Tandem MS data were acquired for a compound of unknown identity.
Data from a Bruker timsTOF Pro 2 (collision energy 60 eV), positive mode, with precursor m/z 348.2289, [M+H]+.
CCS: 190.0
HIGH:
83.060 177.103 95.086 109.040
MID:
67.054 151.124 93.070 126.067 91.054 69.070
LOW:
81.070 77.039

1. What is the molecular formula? C19H29N3O3
2. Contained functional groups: carboxylic acid; amide; pyrazole
3. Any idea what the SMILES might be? Cn1nc(C2CCCC2)cc1C(=O)NCC1CCC(CC(=O)O)CC1
4. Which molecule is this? 2-(4-{[(3-cyclopentyl-1-methyl-1H-pyrazol-5-yl)formamido]methyl}cyclohexyl)acetic acid
